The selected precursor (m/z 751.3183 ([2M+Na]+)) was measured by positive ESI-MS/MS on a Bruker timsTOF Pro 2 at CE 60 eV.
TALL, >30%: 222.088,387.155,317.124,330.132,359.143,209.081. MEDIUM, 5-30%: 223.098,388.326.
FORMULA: C19H20N6O2
PRECURSOR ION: C38H40N12NaO4+
SMILES: Cc1ccc(OCc2cccc(C(=O)N3CCCC3c3nnn[nH]3)c2)cn1
